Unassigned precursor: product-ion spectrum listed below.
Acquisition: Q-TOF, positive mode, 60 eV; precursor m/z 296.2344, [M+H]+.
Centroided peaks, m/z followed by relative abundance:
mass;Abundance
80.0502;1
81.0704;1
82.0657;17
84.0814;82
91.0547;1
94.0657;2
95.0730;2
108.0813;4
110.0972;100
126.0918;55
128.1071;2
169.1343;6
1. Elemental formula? C16H29N3O2
2. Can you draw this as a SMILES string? CC(=O)NC1CCCN(C(C)C(=O)N2CCCCCC2)C1
